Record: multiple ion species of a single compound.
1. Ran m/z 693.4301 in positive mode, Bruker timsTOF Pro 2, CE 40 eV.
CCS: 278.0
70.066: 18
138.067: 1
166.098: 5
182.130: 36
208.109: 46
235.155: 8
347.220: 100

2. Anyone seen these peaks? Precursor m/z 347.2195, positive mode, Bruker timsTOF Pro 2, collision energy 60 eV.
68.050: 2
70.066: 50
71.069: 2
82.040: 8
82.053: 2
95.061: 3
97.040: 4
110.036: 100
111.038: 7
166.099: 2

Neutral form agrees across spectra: 346.2114 from 693.4301 as [2M+H]+; 346.2122 from 347.2195 as [M+H]+.
formula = C17H26N6O2
fragments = from the [M+H]+ precursor, 110.036 C4H4N3O+, 97.040 C4H5N2O+, 82.040 C3H4N3+, 70.066 C4H8N+
smiles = CC(C)Cn1cc(NC(=O)N2CCCC2c2noc(C(C)C)n2)cn1
